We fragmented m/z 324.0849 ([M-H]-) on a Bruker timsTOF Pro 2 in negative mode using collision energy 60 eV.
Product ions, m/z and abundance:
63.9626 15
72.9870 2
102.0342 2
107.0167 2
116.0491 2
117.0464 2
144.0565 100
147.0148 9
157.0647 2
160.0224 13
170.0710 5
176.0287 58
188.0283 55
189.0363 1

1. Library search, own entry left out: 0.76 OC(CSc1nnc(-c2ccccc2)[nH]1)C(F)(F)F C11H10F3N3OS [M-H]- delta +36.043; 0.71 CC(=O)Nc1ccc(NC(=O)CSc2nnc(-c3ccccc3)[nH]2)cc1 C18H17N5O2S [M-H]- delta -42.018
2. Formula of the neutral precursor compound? C14H19N3O2S2
3. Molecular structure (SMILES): CC(C)S(=O)(=O)CCCSc1nnc(-c2ccccc2)[nH]1
